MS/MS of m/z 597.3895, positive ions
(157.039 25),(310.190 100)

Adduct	[2M+Na]+
Neutral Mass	287.1998
Formula	C17H25N3O
Groups	urea; pyridine; piperidine
Name	N-[(pyridin-2-yl)methyl]-3-azaspiro[5.5]undecane-3-carboxamide
Smiles	O=C(NCc1ccccn1)N1CCC2(CCCCC2)CC1
Instrument	Bruker timsTOF Pro 2
Collision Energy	60 eV
Ccs	258.9
